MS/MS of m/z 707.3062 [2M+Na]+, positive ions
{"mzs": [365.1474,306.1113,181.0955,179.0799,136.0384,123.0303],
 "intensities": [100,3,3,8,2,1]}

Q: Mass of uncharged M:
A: 342.1580
Q: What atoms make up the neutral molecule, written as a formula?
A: C19H22N2O4
Q: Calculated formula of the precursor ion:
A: C38H44N4NaO8+
Q: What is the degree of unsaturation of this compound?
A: 10
Q: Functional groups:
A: amide; alcohol; benzene ring; piperidine
Q: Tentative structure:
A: NC(=O)CC1(O)CCCN(C(=O)COc2cccc3ccccc23)C1
Q: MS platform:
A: Bruker timsTOF Pro 2
Q: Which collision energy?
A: stepped 20/40/60 eV
Q: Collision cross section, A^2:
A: 244.7
